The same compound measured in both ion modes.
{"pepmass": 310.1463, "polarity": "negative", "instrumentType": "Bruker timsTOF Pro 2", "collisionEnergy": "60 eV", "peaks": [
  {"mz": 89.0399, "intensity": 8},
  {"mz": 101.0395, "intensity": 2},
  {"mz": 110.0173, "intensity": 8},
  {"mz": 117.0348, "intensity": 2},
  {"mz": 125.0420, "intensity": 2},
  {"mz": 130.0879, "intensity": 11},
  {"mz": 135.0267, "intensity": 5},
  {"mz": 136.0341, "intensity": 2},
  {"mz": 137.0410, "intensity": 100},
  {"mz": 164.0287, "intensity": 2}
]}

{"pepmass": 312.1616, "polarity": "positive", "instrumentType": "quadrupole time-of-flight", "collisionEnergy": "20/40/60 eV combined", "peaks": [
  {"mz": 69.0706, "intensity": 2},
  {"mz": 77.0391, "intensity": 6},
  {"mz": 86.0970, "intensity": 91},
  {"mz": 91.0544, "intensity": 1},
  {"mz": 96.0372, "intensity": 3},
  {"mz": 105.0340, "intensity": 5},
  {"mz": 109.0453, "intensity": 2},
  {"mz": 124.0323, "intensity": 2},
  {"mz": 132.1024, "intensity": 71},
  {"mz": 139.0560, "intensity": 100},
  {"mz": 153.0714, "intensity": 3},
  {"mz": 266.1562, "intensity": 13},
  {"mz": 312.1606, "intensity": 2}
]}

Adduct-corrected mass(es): 311.1536 from 310.1463 as [M-H]-; 311.1543 from 312.1616 as [M+H]+.
Molecular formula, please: C16H22FNO4. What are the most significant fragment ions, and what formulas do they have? from the [M+H]+ precursor, 266.1562 C15H21FNO2+, 139.0560 C8H8FO+, 132.1024 C6H14NO2+, 86.0970 C5H12N+, 77.0391 C6H5+. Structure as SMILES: c1(CCC(=O)NC(C)(C(=O)O)C(C)C)ccc(OC)c(F)c1.
